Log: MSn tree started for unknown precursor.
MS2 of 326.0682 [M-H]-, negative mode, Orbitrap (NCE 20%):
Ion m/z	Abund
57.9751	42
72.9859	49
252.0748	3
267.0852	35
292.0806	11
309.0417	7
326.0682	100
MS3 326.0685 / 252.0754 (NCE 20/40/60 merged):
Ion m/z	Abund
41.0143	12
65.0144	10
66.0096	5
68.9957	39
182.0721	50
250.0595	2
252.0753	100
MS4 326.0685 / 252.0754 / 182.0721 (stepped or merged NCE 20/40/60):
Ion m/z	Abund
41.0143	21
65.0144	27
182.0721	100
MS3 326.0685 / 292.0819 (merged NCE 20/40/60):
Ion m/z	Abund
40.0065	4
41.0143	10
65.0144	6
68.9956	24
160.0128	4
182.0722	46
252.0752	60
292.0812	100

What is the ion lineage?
C13H11F3N5S-, minus CH2N2S gives C12H9F3N3-, minus CHF3 gives C11H8N3-
C13H11F3N5S-, minus H2S gives C13H9F3N5-
1. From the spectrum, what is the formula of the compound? C13H12F3N5S
2. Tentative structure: Cc1cccc(-c2cc(C(F)(F)F)nc(NNC(N)=S)n2)c1
